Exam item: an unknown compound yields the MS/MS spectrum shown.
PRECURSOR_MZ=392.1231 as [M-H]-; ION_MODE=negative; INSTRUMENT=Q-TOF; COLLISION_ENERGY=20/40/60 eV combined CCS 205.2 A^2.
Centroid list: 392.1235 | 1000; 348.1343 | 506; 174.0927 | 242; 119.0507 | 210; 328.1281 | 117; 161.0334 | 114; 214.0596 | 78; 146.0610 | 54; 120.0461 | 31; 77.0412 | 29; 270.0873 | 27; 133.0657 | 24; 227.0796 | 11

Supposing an [M-H]- ion, M works out to 392.1231 + 1.0073 = 393.1304 Da.
My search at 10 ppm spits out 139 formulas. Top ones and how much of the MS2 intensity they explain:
C15H24ClN3O7 +0.3 ppm, 100%
C19H18F3N3O3 +0.9 ppm, 100%
C14H16FN9O4 -1.4 ppm, 100%
C17H15N9O3 +1.5 ppm, 100%
Equal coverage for C19H18F3N3O3 and C17H15N9O3 in the MS/MS; the formula we report is C19H18F3N3O3 (+0.9 ppm, RDBE 11).
Breaking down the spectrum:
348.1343 C18H17F3N3O-, loss of carbon dioxide (CO2)
214.0596 C9H7F3N3-, loss of C10H10O3
174.0927 C11H12NO-, loss of C8H5F3N2O2
161.0334 C6H4F3N2-, loss of C13H13NO3
146.0610 C9H8NO-, loss of C10H9F3N2O2
Compound: O=C(O)c1cccc(C(=O)NC2CCN(c3ccc(C(F)(F)F)cn3)CC2)c1; Formula: C19H18F3N3O3
